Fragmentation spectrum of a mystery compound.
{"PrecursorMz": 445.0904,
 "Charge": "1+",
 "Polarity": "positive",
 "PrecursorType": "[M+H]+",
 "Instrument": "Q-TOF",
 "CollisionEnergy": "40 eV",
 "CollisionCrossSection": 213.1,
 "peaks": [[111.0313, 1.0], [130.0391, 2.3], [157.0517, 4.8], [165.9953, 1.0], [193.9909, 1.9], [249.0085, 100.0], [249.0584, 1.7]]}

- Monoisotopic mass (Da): 444.0828
- Deduce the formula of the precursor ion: C16H16F3N6O4S+
- What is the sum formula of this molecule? C16H15F3N6O4S
- What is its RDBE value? 11
- functional_groups: amide; lactam; sulfonamide; benzene ring; trifluoromethyl
- Deduced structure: CN(C(=O)c1ccc2c(c1)S(=O)(=O)Nc1ncnn1-2)C1CCN(CC(F)(F)F)C1=O
